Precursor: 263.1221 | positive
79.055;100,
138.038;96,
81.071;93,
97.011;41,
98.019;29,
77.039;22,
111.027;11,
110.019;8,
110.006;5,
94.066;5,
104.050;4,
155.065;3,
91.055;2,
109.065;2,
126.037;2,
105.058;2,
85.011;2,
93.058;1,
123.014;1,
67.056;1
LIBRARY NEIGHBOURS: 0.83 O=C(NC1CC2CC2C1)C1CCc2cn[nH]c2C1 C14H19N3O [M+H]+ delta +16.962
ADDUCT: [M+H]+
FORMULA: C14H18N2OS
PRECURSOR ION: C14H19N2OS+
FRAGMENTS: 138.038 C7H8NS+, 110.019 C6H6S+, 81.071 C6H9+, 79.055 C6H7+, 77.039 C6H5+
GROUPS: amide; thiazole
SMILES: O=C(NCc1nc(C2CC2)cs1)C1CC1C1CC1
NAME: N-[(4-cyclopropyl-1,3-thiazol-2-yl)methyl]-[1,1'-bi(cyclopropane)]-2-carboxamide
INSTRUMENT: Bruker timsTOF Pro 2
COLLISION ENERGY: 40 eV
CCS: 164.2
